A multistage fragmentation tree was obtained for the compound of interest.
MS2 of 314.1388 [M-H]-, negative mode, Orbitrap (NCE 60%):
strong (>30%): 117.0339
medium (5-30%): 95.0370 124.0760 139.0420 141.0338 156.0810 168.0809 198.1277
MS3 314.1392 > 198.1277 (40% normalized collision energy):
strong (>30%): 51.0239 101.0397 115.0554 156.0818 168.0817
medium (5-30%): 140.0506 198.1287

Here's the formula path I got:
C18H20NO4- -(C4H4O4)-> C14H16N-
Q: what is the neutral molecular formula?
C18H21NO4
Structural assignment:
CCCn1c(C)c(C(=O)OCC)c(O)c(-c2ccccc2)c1=O
Annotated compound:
ethyl 4-hydroxy-2-methyl-6-oxo-5-phenyl-1-propyl-1,6-dihydro-3-pyridinecarboxylate
